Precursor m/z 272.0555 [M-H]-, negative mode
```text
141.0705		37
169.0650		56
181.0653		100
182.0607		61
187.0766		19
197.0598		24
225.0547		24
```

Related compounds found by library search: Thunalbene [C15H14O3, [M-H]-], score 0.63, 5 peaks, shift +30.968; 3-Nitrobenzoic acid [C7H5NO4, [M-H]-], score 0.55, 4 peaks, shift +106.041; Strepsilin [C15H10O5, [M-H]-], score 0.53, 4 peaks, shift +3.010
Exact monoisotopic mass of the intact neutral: 273.0637
Formula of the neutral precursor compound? C14H11NO5
Count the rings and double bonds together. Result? 10
What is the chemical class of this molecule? Benzene and substituted derivatives / Benzophenones
Predicted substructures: ketone; phenol; nitro; benzene ring
Please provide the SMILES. Cc1ccc(C(=O)c2cc(O)c(O)c([N+](=O)[O-])c2)cc1
Name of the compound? Tolcapone
MS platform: Orbitrap ID-X
Collision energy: NCE 60
